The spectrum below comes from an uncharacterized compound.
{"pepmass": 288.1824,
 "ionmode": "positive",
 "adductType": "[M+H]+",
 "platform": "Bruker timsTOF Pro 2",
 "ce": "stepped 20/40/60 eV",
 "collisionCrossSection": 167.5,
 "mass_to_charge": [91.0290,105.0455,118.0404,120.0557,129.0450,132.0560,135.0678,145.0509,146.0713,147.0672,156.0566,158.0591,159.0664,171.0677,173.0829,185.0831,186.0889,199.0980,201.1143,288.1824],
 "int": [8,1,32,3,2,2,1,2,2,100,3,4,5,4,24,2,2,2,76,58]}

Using [M+H]+, the arithmetic 288.1824 - 1.0073 gives 287.1751 Da for M.
10 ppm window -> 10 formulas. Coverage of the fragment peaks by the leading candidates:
C15H21N5O +1.8 ppm, 100%
C12H22FN5O2 -2.2 ppm, 77%
C13H26N3O2P -4.0 ppm, 80%
C14H26ClN3O -4.6 ppm, 80%
best_formula=C15H21N5O ppm_error=+1.8 rdbe=8
With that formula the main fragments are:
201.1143 C11H13N4+, loss of C4H9NO
173.0829 C9H9N4+, loss of C6H13NO
171.0677 C9H7N4+, loss of C6H15NO
159.0664 C8H7N4+, loss of C7H15NO
147.0672 C7H7N4+, loss of C8H15NO
118.0404 C6H4N3+, loss of C9H18N2O
91.0290 C5H3N2+, loss of C10H19N3O
Compound: n1c(N2CCC(N3CCC(O)C3)CC2)ccc(C#N)c1N; Formula: C15H21N5O
The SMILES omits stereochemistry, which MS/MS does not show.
